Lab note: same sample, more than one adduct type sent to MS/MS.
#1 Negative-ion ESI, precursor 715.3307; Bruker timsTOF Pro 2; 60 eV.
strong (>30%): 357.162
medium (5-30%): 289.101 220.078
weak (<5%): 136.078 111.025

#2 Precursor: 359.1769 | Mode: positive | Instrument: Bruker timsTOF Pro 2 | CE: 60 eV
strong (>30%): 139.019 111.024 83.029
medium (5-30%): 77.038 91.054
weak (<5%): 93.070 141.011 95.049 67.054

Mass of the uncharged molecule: 358.1690 from 715.3307 as [2M-H]-, 358.1696 from 359.1769 as [M+H]+.
Formula	C20H23FN2O3
Fragments	from the [2M-H]- precursor, 357.162 C20H22FN2O3-, 220.078 C12H11FNO2-
Smiles	O=C(NC1CC2(CCN(C(=O)c3cc(O)ccc3F)C2)C1)C1CC12CC2
Name	N-[6-(2-fluoro-5-hydroxybenzoyl)-6-azaspiro[3.4]octan-2-yl]spiro[2.2]pentane-1-carboxamide
